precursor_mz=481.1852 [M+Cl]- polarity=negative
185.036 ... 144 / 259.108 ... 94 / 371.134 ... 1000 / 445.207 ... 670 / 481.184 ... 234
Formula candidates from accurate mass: C21H25F3N8 (+0.8 ppm), C22H30N4O6 (-1.6 ppm), C18H32ClFN8S (+3.3 ppm); 77 CHNOPSFCl formulas within 5 ppm. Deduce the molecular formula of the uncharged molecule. C22H30N4O6. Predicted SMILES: CC(C)(C)OC(=O)Nc1ccc(-c2cc(C(=O)NCCCCCCC(=O)NO)no2)cc1. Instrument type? Orbitrap ID-X. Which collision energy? 15% (normalized).
